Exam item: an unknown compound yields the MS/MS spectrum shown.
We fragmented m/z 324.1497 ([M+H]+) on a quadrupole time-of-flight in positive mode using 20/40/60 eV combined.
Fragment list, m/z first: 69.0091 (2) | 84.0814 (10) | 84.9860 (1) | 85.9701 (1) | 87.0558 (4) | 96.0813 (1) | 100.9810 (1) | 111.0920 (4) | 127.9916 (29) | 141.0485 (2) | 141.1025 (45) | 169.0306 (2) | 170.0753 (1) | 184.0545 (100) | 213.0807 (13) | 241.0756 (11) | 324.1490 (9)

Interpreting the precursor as [M+H]+ gives M = 324.1497 - 1.0073, i.e. 323.1424 Da.
37 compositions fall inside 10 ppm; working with C14H21N5O2S (+2.6 ppm; RDBE 7).
The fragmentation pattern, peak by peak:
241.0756 C9H13N4O2S+, loss of C5H9N
213.0807 C8H13N4OS+, loss of C6H9NO
184.0545 C7H10N3OS+, loss of C7H12N2O
141.1025 C7H13N2O+, loss of C7H9N3OS
127.9916 C3H2N3OS+, loss of C11H20N2O
Substructures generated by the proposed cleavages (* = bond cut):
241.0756 *C(=O)CN(*)C(=O)Nc1nnc(C(C)(C)C)s1
184.0545 *C(=O)Nc1nnc(C(C)(C)C)s1
141.1025 *N1CC(=O)N(CC2CC2)C1
127.9916 *C(=O)Nc1nnc(*)s1
Structure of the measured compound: N-(5-tert-butyl-1,3,4-thiadiazol-2-yl)-3-(cyclopropylmethyl)-4-oxoimidazolidine-1-carboxamide, C14H21N5O2S, CC(C)(C)c1nnc(NC(=O)N2CC(=O)N(CC3CC3)C2)s1.
A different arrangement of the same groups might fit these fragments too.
